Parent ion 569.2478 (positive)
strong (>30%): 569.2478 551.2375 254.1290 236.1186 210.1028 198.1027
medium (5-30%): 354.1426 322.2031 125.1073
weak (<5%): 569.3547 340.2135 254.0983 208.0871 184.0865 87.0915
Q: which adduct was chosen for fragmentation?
[M+H]+
Formula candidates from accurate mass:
C29H31F3N6O3 (-0.8 ppm), C24H41ClN2O11 (+1.1 ppm), C25H41N6O3PS2 (-2.5 ppm); 247 CHNOPSFCl formulas within 5 ppm
Candidate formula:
C29H31F3N6O3
Based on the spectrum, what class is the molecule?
Benzoic acids and derivatives
Annotation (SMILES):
O=C(NCC(=O)N1CCC(NC2CCC(O)(c3ccc(-c4ncccn4)cn3)CC2)C1)c1cccc(C(F)(F)F)c1
MS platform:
Orbitrap ID-X
Collision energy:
20% (normalized)
